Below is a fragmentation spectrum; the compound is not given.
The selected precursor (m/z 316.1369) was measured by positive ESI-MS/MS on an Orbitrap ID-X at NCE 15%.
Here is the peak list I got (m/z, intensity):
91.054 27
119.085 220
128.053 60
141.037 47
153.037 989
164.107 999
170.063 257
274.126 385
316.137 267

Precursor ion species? [M+H]+. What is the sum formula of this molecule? C18H21NO2S. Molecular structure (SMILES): CCC(C(=O)NCCc1ccc(C(C)=O)s1)c1ccccc1.
